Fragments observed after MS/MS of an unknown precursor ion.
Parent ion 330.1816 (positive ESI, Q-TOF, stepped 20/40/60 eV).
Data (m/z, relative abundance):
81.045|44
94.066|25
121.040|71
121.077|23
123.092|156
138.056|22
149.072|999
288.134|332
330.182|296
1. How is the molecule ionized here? [M+H]+
2. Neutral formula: C18H23N3O3
3. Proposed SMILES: COc1ccc(NC(=O)c2cnn3c2CCCC3)cc1OC(C)C
